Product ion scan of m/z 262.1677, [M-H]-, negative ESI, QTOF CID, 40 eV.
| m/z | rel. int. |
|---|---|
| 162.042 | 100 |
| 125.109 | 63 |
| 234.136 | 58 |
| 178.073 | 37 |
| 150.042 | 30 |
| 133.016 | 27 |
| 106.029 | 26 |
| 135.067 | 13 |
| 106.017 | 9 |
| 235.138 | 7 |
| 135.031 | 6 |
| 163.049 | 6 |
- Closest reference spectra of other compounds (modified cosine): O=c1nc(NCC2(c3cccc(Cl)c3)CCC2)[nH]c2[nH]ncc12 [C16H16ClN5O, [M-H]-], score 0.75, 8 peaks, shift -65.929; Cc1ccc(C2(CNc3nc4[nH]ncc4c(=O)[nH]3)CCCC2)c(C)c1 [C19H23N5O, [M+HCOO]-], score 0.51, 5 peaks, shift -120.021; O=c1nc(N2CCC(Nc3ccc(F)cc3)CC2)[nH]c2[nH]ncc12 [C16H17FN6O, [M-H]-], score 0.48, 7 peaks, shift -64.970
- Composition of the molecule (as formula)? C13H21N5O
- Exercise: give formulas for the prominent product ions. 234.136 C11H16N5O-, 178.073 C7H8N5O-, 162.042 C6H4N5O-
- Suggested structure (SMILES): CCC(CC)CN(CC)c1nc(=O)c2cn[nH]c2[nH]1
